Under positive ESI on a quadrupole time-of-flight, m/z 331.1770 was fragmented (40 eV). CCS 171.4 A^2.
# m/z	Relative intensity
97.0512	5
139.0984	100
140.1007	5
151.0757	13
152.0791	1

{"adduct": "[M+H]+", "neutral_mass": "330.1692", "candidate_formulas": "C11H28Cl2N6O (-1.3 ppm), C17H22N4O3 (+1.6 ppm), C14H29ClF2N2S (-3.3 ppm), C16H27ClN2O3 (-3.9 ppm); 39 CHNOPSFCl formulas within 10 ppm", "formula": "C17H22N4O3", "fragments": "151.0757 C9H11O2+; 139.0984 C6H11N4+; 97.0512 C3H5N4+", "smiles": "COc1ccc(CCC(=O)Nc2nnc3n2CCCC3)cc1OC", "name": "3-(3,4-dimethoxyphenyl)-N-{5H,6H,7H,8H-[1,2,4]triazolo[4,3-a]pyridin-3-yl}propanamide"}
